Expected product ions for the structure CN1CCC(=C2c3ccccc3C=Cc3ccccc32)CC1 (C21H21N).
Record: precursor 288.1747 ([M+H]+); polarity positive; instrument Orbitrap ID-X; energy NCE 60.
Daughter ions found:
m/z 215.0854 (0.387) = C17H11+ / m/z 204.0932 (0.159) = C16H12+ / m/z 203.0854 (0.210) = C16H11+ / m/z 202.0776 (0.261) = C16H10+ / m/z 191.0853 (0.967) = C15H11+ / m/z 117.0697 (0.118) = C9H9+ / m/z 97.0885 (0.111) = C6H11N+ / m/z 96.0806 (1.000) = C6H10N+ / m/z 94.0650 (0.117) = C6H8N+ / m/z 91.0540 (0.152) = C7H7+ / m/z 82.0649 (0.444) = C5H8N+ / m/z 70.0649 (0.323) = C4H8N+ / m/z 67.0541 (0.235) = C5H7+ / m/z 58.0650 (0.330) = C3H8N+ / m/z 44.0494 (0.232) = C2H6N+ / m/z 42.0338 (0.154) = C2H4N+
